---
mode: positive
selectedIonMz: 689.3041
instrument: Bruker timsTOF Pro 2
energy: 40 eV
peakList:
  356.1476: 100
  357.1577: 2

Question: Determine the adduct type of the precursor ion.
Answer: [2M+Na]+
Question: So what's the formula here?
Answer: C18H23NO5
Question: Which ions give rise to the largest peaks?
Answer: 356.1476 C18H23NNaO5+
